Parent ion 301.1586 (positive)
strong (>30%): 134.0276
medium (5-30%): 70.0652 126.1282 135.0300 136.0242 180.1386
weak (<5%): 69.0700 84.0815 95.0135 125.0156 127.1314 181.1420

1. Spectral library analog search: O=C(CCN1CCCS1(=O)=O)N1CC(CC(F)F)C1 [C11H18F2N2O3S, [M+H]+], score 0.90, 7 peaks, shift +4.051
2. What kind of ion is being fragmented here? [M+H]+
3. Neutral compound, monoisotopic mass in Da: 300.1508
4. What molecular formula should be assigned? C14H24N2O3S
5. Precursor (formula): C14H25N2O3S+
6. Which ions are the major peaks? 180.1386 C11H18NO+; 134.0276 C4H8NO2S+; 126.1282 C8H16N+; 70.0652 C4H8N+; 69.0700 C5H9+
7. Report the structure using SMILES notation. CC(C1CC1)N(C(=O)CCN1CCCS1(=O)=O)C1CC1
8. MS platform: Bruker timsTOF Pro 2
9. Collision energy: 40 eV
10. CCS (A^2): 161.8
